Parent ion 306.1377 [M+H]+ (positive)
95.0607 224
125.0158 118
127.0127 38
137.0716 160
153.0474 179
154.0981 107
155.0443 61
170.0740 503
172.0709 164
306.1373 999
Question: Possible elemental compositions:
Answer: C13H21ClFN3O2 (-0.7 ppm), C16H20ClN3O (+3.1 ppm), C11H17F6N3 (-7.4 ppm), C19H16FN3 (-7.9 ppm), C13H24ClN3OS (-8.0 ppm); 29 CHNOPSFCl formulas within 10 ppm
Question: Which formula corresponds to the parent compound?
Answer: C16H20ClN3O
Question: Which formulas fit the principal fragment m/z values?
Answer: 170.0740 C9H13ClN+, 154.0981 C7H12N3O+, 153.0474 C9H10Cl+, 137.0716 C7H9N2O+, 125.0158 C7H6Cl+, 95.0607 C5H7N2+
Question: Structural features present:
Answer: amide; benzene ring; pyrazole; aryl chloride
Question: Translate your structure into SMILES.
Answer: n1(C)cc(CCC(=O)NC(C)Cc2ccccc2Cl)cn1
Question: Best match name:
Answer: N-[1-(2-chlorophenyl)propan-2-yl]-3-(1-methyl-1H-pyrazol-4-yl)propanamide
Question: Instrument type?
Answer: Bruker timsTOF Pro 2
Question: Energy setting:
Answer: 20 eV
Question: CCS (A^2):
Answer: 169.3
